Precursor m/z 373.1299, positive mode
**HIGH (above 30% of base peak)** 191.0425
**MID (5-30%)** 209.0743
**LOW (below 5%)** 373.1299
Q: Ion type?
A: [M+H]+
Q: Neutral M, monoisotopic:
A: 372.1232
Q: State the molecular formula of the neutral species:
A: C16H19F3N4OS
Q: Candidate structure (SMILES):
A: Cc1cnc(C2CCN(C(=O)c3cn(CC(F)(F)F)nc3C)CC2)s1
Q: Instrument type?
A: Orbitrap ID-X
Q: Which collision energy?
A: 30% (normalized)
